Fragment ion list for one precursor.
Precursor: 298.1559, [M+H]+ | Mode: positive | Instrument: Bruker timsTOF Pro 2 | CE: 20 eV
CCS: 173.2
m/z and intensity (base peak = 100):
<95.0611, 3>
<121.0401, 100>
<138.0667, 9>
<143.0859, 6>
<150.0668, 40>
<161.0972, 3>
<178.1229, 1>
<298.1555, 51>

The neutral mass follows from [M+H]+ as 298.1559 - 1.0073 = 297.1486 Da.
The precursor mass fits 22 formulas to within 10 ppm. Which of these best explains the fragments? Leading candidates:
C14H20FN3O3 -0.8 ppm, 100%
C15H24NO3P -2.5 ppm, 100%
C17H19N3O2 +3.0 ppm, 100%
C12H20ClN7 +5.9 ppm, 100%
C10H16FN9O +8.2 ppm, 100%
Coverage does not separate C17H19N3O2 from C12H20ClN7; the formula is C17H19N3O2 (+3.0 ppm, RDBE 10).
Formulas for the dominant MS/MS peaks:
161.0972 C11H13O+, loss of C6H7N3O
150.0668 C7H8N3O+, loss of C10H12O
143.0859 C11H11+, loss of C6H9N3O2
138.0667 C6H8N3O+, loss of C11H12O
121.0401 C6H5N2O+, loss of C11H15NO
95.0611 C5H7N2+, loss of C12H13NO2
Parts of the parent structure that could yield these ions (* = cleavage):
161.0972 *CC1CCOC1c1ccccc1
150.0668 *CNC(=O)Nc1cccnc1
138.0667 *NC(=O)Nc1cccnc1
121.0401 *C(=O)Nc1cccnc1
In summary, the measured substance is O=C(NCC1CCOC1c1ccccc1)Nc1cccnc1, of composition C17H19N3O2.
